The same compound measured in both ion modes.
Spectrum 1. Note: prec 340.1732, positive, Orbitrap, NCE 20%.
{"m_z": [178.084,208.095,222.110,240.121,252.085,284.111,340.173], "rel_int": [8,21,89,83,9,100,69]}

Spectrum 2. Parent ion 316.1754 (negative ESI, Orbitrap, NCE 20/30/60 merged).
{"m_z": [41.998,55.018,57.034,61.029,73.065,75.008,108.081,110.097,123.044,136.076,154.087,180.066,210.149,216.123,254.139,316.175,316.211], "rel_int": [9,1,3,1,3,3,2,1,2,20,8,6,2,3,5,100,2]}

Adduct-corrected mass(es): 317.1840 from 340.1732 as [M+Na]+, 317.1827 from 316.1754 as [M-H]-.
Q: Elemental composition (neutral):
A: C15H27NO6
Q: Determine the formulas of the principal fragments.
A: from the [M+Na]+ precursor, 284.111 C11H19NNaO6+; 252.085 C10H15NNaO5+; 240.121 C10H19NNaO4+; 222.110 C10H17NNaO3+; 208.095 C9H15NNaO3+
Q: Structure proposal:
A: O=C(O)C(C)C(OCOC)C1CCCN1C(=O)OC(C)(C)C
Q: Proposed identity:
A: Monomethyl auristatin E intermediate-2
